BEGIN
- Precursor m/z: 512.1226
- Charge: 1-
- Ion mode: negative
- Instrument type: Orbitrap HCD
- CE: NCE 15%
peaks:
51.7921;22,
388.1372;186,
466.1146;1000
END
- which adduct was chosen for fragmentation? [M+HCOO]-
- Exact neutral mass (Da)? 467.1239
- Give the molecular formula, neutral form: C20H20F3N5O3S
- Which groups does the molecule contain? phenol, aniline nitrogen, sulfonamide, benzene ring, pyrimidine, trifluoromethyl
- Report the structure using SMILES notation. CN(c1cccc(CNc2nc(Nc3ccc(O)cc3)ncc2C(F)(F)F)c1)S(C)(=O)=O
